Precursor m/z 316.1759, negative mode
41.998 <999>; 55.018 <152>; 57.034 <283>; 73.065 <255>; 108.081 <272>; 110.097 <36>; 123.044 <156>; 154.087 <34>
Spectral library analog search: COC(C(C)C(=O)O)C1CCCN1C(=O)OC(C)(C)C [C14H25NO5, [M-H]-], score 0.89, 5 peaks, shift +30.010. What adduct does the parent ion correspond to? [M-H]-. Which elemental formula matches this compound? C15H27NO6. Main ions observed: 108.081 C7H10N-, 57.034 C3H5O-, 41.998 CNO-. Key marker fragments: 41.998 = cyanate. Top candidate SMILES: COCOC(C(C)C(=O)O)C1CCCN1C(=O)OC(C)(C)C. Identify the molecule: Monomethyl auristatin E intermediate-2. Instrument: Orbitrap ID-X. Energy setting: NCE 60%.
